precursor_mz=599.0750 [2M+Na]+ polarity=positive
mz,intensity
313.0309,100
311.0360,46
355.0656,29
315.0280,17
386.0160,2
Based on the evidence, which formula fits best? C12H14Cl2N2O2. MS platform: Bruker timsTOF Pro 2. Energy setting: 40 eV. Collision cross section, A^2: 228.7.
